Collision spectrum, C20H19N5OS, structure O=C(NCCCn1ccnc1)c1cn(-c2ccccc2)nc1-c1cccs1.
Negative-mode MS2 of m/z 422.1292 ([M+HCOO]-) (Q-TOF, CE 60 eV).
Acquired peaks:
MZ 92.049 INT 29 C6H6N-
MZ 92.052 INT 24
MZ 97.000 INT 39
MZ 116.050 INT 80
MZ 143.062 INT 113 C9H7N2-
MZ 149.018 INT 319 C7H5N2S-
MZ 191.061 INT 62
MZ 193.077 INT 28
MZ 223.034 INT 168 C13H7N2S-
MZ 225.051 INT 1000 C13H9N2S-
Collision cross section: 206.0
